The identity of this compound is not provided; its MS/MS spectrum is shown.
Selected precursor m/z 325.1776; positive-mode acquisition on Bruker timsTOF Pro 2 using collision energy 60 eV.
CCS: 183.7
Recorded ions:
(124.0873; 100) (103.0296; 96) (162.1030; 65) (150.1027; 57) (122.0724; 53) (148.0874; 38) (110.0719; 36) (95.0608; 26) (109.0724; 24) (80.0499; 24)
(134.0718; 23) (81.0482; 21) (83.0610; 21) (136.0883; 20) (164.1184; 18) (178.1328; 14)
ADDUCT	[M+H]+
NEUTRAL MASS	324.1699
PRECURSOR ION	C17H21N6O+
FRAGMENTS	162.1030 C9H12N3+, 124.0873 C6H10N3+, 103.0296 C6H3N2+
FORMULA	C17H20N6O
RDBE	11
GROUPS	amide, aniline nitrogen, nitrile, pyridine, piperidine, pyrazole
SMILES	Cc1cc(N2CCCC(NC(=O)c3cc(C#N)ccn3)C2)n(C)n1
NAME	4-cyano-N-[1-(1,3-dimethyl-1H-pyrazol-5-yl)piperidin-3-yl]pyridine-2-carboxamide
